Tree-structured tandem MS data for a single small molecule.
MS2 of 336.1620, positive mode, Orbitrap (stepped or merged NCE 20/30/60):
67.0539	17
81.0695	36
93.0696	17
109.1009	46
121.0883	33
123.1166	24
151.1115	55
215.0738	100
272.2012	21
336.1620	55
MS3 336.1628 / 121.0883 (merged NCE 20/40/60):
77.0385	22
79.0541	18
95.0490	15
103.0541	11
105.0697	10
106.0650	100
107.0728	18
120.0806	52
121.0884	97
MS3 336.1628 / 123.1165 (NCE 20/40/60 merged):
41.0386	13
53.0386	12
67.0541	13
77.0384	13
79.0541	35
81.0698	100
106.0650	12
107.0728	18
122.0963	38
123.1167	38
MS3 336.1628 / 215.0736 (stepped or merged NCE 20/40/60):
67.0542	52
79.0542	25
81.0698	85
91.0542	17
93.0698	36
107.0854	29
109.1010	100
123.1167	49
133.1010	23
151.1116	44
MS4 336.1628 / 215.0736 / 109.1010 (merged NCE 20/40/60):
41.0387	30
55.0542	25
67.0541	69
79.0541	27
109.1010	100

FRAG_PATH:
C18H26NO3S+, minus C10H15O3S gives C8H11N+
C18H26NO3S+, minus C9H11NO3S gives C9H15+
C18H26NO3S+, minus C8H11N gives C10H15O3S+, minus C2H2O3S gives C8H13+
ADDUCT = [M+H]+
FORMULA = C18H25NO3S
SMILES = Cc1ccc(NS(=O)(=O)CC23CCC(CC2=O)C3(C)C)cc1C
NAME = 1-{7,7-dimethyl-2-oxobicyclo[2.2.1]heptan-1-yl}-N-(3,4-dimethylphenyl)methanesulfonamide
